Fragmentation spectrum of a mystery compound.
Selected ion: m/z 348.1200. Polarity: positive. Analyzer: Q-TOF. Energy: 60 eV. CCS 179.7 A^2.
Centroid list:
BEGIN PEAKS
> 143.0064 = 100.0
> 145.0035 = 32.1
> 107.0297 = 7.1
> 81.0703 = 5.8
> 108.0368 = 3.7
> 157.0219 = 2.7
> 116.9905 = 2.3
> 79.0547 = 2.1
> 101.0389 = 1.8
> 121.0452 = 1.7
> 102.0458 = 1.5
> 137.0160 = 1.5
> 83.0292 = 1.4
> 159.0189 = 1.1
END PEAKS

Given [M+H]+, one obtains M = 348.1200 - 1.0073 = 347.1127 Da.
Against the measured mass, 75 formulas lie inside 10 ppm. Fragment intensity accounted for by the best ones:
C14H17ClF3N5 +0.8 ppm, 100%
C16H23ClFNO2S +1.5 ppm, 100%
C12H16F3N7S -3.7 ppm, 100%
Same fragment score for C16H23ClFNO2S and C14H17ClF3N5; reported formula C16H23ClFNO2S (error +1.5 ppm, RDBE 5).
Fragment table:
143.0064 C7H5ClF+, loss of C9H19NO2S
108.0368 C7H5F+, loss of C9H19ClNO2S
107.0297 C7H4F+, loss of C9H20ClNO2S
81.0703 C6H9+, loss of C10H15ClFNO2S
These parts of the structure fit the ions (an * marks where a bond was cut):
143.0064 *C(*)c1ccc(Cl)cc1F
We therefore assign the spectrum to C1CC(CNC(c2ccc(Cl)cc2F)C(C)C)CCS1(=O)=O, a compound of formula C16H23ClFNO2S.
Any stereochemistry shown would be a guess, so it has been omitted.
